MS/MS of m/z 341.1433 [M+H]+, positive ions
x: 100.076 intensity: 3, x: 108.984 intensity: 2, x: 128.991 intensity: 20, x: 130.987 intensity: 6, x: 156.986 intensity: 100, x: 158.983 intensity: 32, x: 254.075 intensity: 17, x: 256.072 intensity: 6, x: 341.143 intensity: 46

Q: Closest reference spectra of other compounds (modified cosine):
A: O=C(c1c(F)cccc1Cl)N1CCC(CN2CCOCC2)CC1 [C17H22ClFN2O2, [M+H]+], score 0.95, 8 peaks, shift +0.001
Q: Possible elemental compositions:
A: C17H22ClFN2O2 (+1.9 ppm), C12H23Cl2FN6 (+4.4 ppm), C17H25ClN2OS (-4.7 ppm); 58 CHNOPSFCl formulas within 10 ppm
Q: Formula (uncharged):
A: C17H22ClFN2O2
Q: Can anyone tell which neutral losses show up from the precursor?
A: C4H9NO (morpholine) to 254.075
Q: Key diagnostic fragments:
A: 100.076 = methylene-morpholinium
Q: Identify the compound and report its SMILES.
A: O=C(c1cc(Cl)ccc1F)N1CCC(CN2CCOCC2)CC1
Q: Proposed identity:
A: 4-{[1-(5-chloro-2-fluorobenzoyl)piperidin-4-yl]methyl}morpholine
Q: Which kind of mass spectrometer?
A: Bruker timsTOF Pro 2
Q: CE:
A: 20/40/60 eV combined
Q: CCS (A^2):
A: 176.1
